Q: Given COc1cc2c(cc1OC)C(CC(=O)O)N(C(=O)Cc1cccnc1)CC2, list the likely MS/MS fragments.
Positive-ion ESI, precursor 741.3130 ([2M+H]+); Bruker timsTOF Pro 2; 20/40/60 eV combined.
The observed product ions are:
major (> 30 %): 371.161
moderate (5–30 %): 192.102 311.140 327.171
minor (≤ 5 %): 120.045 191.107 208.134
